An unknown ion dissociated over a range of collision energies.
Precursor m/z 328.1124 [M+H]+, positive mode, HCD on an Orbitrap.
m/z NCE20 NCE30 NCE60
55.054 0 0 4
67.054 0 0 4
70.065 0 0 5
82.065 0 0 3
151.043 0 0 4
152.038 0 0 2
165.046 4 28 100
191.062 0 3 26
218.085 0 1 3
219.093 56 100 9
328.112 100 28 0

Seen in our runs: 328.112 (C14H19FN3O3S+) tops the low-energy scan, 165.046 (C8H6FN2O+) tops the high-energy scan.
{"formula": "C14H18FN3O3S", "smiles": "CN(C1CCN(c2nc3ccc(F)cc3o2)CC1)S(C)(=O)=O"}
